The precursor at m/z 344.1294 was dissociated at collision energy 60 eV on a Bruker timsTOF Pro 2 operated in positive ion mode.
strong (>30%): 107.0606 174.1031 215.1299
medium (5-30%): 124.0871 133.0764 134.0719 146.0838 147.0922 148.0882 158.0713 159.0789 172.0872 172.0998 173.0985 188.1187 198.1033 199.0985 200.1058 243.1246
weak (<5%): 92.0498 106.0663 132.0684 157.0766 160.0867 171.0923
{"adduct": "[M+H]+", "candidate_formulas": "C15H17N7OS (+1.7 ppm), C11H22FN3O6S (+2.3 ppm), C9H20Cl2FN9 (+5.4 ppm), C12H23F2N3O2S2 (+6.3 ppm), C10H23FN5O3PS (-6.4 ppm); 65 CHNOPSFCl formulas within 10 ppm", "formula": "C15H17N7OS", "fragments": "215.1299 C12H15N4+, 198.1033 C12H12N3+, 107.0606 C6H7N2+", "smiles": "Cc1cc(C)nc(-n2nc(C)c(CC(=O)Nc3nncs3)c2C)n1"}
